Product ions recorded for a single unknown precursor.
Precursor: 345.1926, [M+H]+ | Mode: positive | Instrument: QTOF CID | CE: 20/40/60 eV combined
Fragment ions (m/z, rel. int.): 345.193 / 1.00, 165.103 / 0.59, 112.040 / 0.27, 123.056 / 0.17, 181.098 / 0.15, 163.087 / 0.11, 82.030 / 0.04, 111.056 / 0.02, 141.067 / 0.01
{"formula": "C18H24N4O3", "groups": "methoxy, tertiary amine, aniline nitrogen, pyridine, pyrrolidine", "smiles": "C1CCCN1c1ncccc1OC1CCN(Cc2cc(OC)no2)C1"}
